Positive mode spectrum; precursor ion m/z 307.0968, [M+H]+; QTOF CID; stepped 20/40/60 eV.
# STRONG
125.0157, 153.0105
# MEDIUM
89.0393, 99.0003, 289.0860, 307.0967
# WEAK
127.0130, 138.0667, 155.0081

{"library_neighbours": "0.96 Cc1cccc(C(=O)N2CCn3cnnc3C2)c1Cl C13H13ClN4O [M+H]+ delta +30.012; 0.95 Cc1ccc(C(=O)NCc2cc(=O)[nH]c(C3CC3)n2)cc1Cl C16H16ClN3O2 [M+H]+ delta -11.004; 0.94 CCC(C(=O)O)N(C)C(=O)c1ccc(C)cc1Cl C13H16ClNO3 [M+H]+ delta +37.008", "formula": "C14H15ClN4O2", "diagnostic_ions": "125.0157 = chlorobenzyl", "groups": "amide, benzene ring, aryl chloride", "smiles": "Cc1ccc(Cl)cc1C(=O)NC1CCOC1c1ncn[nH]1"}
